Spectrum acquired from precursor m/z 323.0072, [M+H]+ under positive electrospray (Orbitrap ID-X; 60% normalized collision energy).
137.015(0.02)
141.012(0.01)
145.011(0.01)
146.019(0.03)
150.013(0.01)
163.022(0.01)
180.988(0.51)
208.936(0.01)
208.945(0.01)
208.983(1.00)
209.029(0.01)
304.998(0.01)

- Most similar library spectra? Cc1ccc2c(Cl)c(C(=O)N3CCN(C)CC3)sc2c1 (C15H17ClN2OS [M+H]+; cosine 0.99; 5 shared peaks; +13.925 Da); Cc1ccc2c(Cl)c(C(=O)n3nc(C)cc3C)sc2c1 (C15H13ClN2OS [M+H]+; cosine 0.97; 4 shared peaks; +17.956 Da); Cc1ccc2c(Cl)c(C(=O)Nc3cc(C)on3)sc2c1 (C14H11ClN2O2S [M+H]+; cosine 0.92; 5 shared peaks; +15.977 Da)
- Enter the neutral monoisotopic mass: 322.0001
- Possible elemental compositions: C14H11ClN2OS2 (-0.6 ppm), C19H5ClF2O (+0.7 ppm), C12H7FN4O2S2 (+1.5 ppm), C11H6N4O6S (-2.7 ppm), C11H12ClO7P (-3.1 ppm); 50 CHNOPSFCl formulas within 5 ppm
- Formula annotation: C14H11ClN2OS2
- Label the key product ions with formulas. 208.983 C10H6ClOS+; 180.988 C9H6ClS+
- SMILES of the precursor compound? c12cc(C)ccc1c(Cl)c(C(=O)Nc1nc(C)cs1)s2
